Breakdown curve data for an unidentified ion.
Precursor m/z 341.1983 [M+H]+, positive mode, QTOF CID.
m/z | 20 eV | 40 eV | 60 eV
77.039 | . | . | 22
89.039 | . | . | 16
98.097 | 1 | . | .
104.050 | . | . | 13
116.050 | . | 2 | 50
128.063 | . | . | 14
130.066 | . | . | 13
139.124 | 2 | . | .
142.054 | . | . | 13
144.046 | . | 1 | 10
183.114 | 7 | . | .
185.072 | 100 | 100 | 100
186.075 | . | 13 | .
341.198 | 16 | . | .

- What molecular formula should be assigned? C19H24N4O2
- Candidate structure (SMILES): CC(=O)NCC1CCN(C(=O)c2cn(-c3ccccc3)nc2C)CC1
